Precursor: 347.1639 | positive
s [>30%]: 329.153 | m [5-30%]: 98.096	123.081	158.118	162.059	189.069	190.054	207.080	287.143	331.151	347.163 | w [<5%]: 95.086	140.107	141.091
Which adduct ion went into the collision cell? [M+H]+
State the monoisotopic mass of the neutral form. 346.1562
Formula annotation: C15H26N2O5S
Which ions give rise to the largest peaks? 329.153 C15H25N2O4S+, 287.143 C13H23N2O3S+, 207.080 C7H15N2O3S+, 190.054 C7H12NO3S+, 123.081 C8H11O+
Report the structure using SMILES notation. CS(=O)(=O)N1CCC(C(=O)NC2(CC(=O)O)CCCCC2)CC1
Which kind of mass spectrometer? Bruker timsTOF Pro 2
Collision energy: 20 eV
CCS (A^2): 170.5
